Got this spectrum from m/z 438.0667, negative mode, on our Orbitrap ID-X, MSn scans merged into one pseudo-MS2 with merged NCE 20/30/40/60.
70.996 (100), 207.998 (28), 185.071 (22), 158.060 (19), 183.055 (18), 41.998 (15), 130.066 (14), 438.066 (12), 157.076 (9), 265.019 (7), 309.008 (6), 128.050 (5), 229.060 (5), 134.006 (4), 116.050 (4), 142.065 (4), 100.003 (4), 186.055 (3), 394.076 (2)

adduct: [M-H]-
candidate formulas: C10H18ClF4N9S2 (-2.6 ppm), C14H18F5NO7S (+3.6 ppm), C22H18ClN3O3S (-4.0 ppm), C15H12ClF2N9O3 (+4.6 ppm); 138 CHNOPSFCl formulas within 5 ppm
formula: C22H18ClN3O3S
fragments: 229.060 C12H9N2O3-; 183.055 C11H7N2O-; 157.076 C10H9N2-; 130.066 C9H8N-; 41.998 CNO-
rdbe: 15
class: Organic acids and derivatives > Carboxylic acids and derivatives > Amino acids, peptides, and analogues
smiles: c12ccccc1[nH]cc2CC(NC(=O)c1sc(-c2ccccc2Cl)nc1C)C(=O)O
